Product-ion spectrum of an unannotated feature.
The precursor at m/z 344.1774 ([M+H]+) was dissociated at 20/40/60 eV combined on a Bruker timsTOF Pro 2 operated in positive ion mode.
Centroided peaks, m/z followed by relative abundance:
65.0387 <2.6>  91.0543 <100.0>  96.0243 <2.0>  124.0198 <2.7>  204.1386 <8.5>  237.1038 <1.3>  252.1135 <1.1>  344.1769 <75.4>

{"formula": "C19H22FN3O2", "smiles": "O=C(NC1CN(Cc2ccccc2)CCC1CO)c1cncc(F)c1"}
